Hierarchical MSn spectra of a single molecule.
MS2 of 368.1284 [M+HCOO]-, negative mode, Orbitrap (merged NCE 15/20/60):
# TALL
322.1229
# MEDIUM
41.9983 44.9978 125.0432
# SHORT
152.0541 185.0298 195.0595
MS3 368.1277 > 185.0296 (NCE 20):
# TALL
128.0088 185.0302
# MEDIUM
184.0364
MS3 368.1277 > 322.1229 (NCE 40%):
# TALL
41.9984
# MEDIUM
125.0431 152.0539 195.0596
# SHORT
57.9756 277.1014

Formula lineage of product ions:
C16H22N3O5S- -(CH2O2)-> C15H20N3O3S-
Question: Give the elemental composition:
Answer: C15H21N3O3S
Question: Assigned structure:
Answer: NC(=O)C1(O)CCN(C(=O)c2scnc2C2CCCC2)CC1
